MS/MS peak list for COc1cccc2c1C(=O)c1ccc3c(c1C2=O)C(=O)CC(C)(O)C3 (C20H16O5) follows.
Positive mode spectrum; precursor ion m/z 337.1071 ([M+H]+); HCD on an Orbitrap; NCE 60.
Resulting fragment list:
**ABUNDANT, over 30%** 202.0778, 230.0729 [C17H10O+], 231.0806 [C17H11O+], 238.0628 [C15H10O3+], 245.0963 [C18H13O+], 247.0756 [C17H11O2+], 248.0832 [C17H12O2+], 253.0860 [C16H13O3+], 258.0676 [C18H10O2+], 259.0754 [C18H11O2+], 275.0706 [C18H11O3+], 276.0784 [C18H12O3+]
